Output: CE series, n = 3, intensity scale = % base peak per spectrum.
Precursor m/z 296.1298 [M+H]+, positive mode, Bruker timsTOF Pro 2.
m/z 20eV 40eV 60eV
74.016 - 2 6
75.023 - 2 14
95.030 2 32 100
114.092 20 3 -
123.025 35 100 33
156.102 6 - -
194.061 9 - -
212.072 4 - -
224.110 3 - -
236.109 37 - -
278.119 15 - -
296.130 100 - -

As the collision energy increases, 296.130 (C15H19FNO4+) gives way to 95.030 (C6H4F+) as the dominant ion.
FRAGMENTS	278.119 C15H17FNO3+, 236.109 C13H15FNO2+, 123.025 C7H4FO+, 114.092 C6H12NO+, 95.030 C6H4F+, 75.023 C6H3+
FORMULA	C15H18FNO4
NAME	3-[1-(3-fluorophenyl)-N-[(oxolan-2-yl)methyl]formamido]propanoic acid
SMILES	O=C(O)CCN(CC1CCCO1)C(=O)c1cccc(F)c1
